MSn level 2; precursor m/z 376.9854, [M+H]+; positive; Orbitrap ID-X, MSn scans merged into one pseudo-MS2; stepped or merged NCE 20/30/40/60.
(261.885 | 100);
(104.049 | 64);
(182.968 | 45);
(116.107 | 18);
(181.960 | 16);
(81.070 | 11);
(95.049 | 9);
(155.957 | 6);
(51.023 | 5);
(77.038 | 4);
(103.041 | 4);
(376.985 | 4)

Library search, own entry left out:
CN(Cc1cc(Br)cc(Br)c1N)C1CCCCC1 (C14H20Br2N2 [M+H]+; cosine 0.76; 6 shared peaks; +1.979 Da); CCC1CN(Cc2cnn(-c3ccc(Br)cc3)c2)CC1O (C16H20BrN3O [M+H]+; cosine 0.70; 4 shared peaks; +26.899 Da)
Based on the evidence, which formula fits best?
C13H18Br2N2O
Molecule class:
Benzenoids > Benzene and substituted derivatives > Phenylmethylamines
Functional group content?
alcohol, secondary amine, aniline nitrogen, benzene ring, aryl bromide
Best-matching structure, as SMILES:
C1CC(O)CCC1NCc1cc(Br)cc(Br)c1N
